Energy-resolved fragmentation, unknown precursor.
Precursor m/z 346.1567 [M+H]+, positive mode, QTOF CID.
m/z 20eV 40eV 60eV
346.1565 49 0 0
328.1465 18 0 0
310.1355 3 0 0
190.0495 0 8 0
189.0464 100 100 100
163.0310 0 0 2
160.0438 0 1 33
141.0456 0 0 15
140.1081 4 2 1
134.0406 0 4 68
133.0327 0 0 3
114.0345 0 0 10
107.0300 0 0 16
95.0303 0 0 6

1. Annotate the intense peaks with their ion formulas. 328.1465 C18H19FN3O2+, 189.0464 C10H6FN2O+, 160.0438 C9H5FN2+
2. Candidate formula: C18H20FN3O3
3. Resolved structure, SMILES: O=C(O)CCC1CCCCN1C(=O)c1ccn(-c2cccc(F)c2)n1
